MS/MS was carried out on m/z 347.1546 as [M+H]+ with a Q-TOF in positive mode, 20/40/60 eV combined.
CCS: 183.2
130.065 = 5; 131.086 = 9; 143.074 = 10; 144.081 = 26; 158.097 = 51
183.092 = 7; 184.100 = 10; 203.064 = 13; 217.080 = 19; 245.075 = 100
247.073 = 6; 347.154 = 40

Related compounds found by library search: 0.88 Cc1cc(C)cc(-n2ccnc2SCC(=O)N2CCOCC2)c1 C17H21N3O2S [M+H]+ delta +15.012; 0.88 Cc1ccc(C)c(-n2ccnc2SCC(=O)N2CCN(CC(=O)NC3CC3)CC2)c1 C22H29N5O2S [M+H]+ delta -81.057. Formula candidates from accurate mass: C22H19FN2O (-2.4 ppm), C17H22N4O2S (+2.8 ppm), C13H27FO7S (+3.4 ppm), C9H26N6O4S2 (+4.7 ppm), C19H20F2N2O2 (-5.7 ppm); 69 CHNOPSFCl formulas within 10 ppm. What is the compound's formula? C17H22N4O2S. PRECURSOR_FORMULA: C17H23N4O2S+. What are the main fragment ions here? 245.075 C13H13N2OS+, 217.080 C12H13N2S+, 203.064 C11H11N2S+. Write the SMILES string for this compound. c1(SCC(=O)NCC(=O)NCC)nccn1-c1ccc(C)cc1C. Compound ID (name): 2-(2-{[1-(2,4-dimethylphenyl)-1H-imidazol-2-yl]sulfanyl}acetamido)-N-ethylacetamide.
